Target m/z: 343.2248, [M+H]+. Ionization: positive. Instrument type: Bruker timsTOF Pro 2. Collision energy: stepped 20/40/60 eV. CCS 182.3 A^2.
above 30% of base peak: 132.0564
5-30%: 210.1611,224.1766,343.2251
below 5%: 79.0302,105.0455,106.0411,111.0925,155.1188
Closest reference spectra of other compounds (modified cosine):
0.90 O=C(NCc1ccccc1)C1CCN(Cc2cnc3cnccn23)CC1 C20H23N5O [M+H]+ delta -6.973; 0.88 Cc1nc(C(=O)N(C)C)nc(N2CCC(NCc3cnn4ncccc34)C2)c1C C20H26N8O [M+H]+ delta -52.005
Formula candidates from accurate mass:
C10H28ClFN10 (+1.2 ppm), C18H26N6O (+2.1 ppm), C23H28F2 (+4.7 ppm), C22H30O3 (-5.8 ppm), C17H30N2O5 (+6.0 ppm); 26 CHNOPSFCl formulas within 10 ppm
Identify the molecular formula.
C18H26N6O
Which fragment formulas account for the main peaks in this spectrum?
224.1766 C12H22N3O+, 210.1611 C11H20N3O+, 132.0564 C7H6N3+
Best-matching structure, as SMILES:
C1CCN(CC(=O)N2CCCC2)CCN1Cc1cnc2cnccn12
